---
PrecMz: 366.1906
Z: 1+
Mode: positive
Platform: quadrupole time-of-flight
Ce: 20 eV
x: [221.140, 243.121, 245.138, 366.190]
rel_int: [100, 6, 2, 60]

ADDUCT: [M+Na]+
NEUTRAL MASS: 343.2008
PRECURSOR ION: C18H25N5NaO2+
FRAGMENTS: 243.121 C11H16N4NaO+; 221.140 C11H17N4O+
FORMULA: C18H25N5O2
RDBE: 9
GROUPS: amide; tertiary amine; pyrrolidine; pyrazole
SMILES: CNC(=O)C1CN(Cc2noc3c2CCCC3)CC1c1cnn(C)c1
